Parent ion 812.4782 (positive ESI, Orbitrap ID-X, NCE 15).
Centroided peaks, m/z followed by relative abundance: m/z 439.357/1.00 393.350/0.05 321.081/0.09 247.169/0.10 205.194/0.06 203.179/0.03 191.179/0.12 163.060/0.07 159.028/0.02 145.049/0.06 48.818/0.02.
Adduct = [M+NH4]+
Precursor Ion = C42H70NO14+
Formula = C42H66O14
Np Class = Terpenoids > Triterpenoids
Groups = carboxylic acid; alcohol; glycoside
Name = Zingibroside R1
Smiles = CC1(C)CCC2(C(=O)O)CCC3(C)C(=CCC4C5(C)CCC(OC6OC(C(=O)O)C(O)C(O)C6OC6OC(CO)C(O)C(O)C6O)C(C)(C)C5CCC43C)C2C1
